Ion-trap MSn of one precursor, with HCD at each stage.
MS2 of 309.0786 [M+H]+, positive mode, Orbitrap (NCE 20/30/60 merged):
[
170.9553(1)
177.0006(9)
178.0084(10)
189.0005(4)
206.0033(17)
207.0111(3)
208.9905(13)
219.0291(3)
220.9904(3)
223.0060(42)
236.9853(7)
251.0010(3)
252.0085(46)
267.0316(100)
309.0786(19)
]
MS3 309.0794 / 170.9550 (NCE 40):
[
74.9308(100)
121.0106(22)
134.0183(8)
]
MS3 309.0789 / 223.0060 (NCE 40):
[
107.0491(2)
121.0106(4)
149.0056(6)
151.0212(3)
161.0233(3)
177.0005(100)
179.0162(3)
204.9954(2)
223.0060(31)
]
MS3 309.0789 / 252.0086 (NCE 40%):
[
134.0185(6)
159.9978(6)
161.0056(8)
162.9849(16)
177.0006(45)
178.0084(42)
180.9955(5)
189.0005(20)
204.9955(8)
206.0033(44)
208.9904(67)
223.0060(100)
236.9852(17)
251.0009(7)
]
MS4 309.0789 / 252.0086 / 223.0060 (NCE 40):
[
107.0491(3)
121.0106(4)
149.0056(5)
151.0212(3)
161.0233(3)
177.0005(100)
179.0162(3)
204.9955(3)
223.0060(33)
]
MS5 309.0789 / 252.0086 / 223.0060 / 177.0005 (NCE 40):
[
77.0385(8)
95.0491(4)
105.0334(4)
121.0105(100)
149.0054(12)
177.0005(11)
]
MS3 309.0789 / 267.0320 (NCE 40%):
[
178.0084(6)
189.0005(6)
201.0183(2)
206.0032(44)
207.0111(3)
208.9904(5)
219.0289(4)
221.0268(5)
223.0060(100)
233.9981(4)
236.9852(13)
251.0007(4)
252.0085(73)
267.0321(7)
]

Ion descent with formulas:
C15H17O5S+, minus C5H10O gives C10H7O4S+
C15H17O5S+, minus C4H9 gives C11H8O5S+, minus CHO gives C10H7O4S+, minus CH2O2 gives C9H5O2S+
C15H17O5S+, minus C3H6 gives C12H11O5S+
FORMULA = C15H16O5S
CLASS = Isothiochromenes
SMILES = COc1ccc2cc(C(=O)OC(C)C)sc(=O)c2c1OC
